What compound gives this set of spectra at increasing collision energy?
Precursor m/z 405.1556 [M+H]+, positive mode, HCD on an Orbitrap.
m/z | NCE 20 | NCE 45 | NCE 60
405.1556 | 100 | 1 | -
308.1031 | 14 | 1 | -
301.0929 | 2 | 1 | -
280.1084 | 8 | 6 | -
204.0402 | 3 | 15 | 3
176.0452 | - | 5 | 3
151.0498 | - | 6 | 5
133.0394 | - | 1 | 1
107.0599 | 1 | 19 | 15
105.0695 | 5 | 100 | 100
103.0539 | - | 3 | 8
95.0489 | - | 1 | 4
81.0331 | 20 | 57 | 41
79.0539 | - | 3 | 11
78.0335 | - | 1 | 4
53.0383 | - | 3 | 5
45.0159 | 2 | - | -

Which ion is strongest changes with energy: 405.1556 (C22H21N4O4+) at the low end, 105.0695 (C8H9+) at the high end.
1. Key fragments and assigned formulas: 308.1031 C17H14N3O3+, 204.0402 C9H6N3O3+, 105.0695 C8H9+, 81.0331 C5H5O+, 79.0539 C6H7+
2. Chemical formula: C22H20N4O4
3. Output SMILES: O=C(Cn1c(=O)n(CCc2ccccc2)c(=O)c2ncccc21)NCc1ccco1
